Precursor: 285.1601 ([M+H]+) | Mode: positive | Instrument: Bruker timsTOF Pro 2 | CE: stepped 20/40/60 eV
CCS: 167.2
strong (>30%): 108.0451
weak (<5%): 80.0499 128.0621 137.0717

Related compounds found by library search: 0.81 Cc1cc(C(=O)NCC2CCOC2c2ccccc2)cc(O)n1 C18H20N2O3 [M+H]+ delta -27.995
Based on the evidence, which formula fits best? C17H20N2O2
Peak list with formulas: 108.0451 C6H6NO+, 80.0499 C5H6N+
Identify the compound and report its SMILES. Cc1[nH]ccc1C(=O)NCC1CCOC1c1ccccc1
